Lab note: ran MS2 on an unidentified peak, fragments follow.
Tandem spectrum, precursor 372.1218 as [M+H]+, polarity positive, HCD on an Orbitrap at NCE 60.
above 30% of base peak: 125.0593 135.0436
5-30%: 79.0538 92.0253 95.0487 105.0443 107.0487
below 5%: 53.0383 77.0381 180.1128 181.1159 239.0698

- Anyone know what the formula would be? C23H17NO4
- Structural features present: amide; methoxy; benzene ring
- Compound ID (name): 3-methoxy-N-(4-oxo-3-phenyl-4H-chromen-2-yl)benzamide
- Structural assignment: COc1cccc(C(=O)Nc2oc3ccccc3c(=O)c2-c2ccccc2)c1
